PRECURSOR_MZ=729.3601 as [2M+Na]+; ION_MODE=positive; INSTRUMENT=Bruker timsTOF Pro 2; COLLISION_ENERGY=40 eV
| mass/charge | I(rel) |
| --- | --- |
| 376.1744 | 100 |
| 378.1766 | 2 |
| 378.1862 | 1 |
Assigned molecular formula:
C19H23N5O2
MS2 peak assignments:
376.1744 C19H23N5NaO2+
